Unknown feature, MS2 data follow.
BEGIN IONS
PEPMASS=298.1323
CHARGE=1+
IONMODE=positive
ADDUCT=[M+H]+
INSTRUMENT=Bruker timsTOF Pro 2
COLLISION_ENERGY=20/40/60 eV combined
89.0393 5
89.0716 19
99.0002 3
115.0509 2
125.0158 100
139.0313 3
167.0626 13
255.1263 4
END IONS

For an [M+H]+ ion, the uncharged species has mass 298.1323 - 1.0073 = 297.1250 Da.
Candidate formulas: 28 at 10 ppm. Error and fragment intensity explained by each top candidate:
C9H17F2N5O4 +0.5 ppm, 100%
C14H20ClN3O2 +2.1 ppm, 100%
C13H20N3O3P +2.7 ppm, 100%
C12H19N5O2S -3.1 ppm, 100%
Same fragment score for C14H20ClN3O2 and C9H17F2N5O4; reported formula C14H20ClN3O2 (error +2.1 ppm, RDBE 6).
What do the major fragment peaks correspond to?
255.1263 C13H20ClN2O+, loss of isocyanic acid (CHNO)
167.0626 C10H12Cl+, loss of C4H9N3O2
139.0313 C8H8Cl+, loss of C6H13N3O2
125.0158 C7H6Cl+, loss of C7H15N3O2; chlorobenzyl
89.0716 C3H9N2O+, loss of C11H12ClNO
89.0393 C7H5+, loss of C7H16ClN3O2
The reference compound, CC(C)C(c1ccccc1Cl)N(C)C(=O)CNC(N)=O, has the formula C14H20ClN3O2.
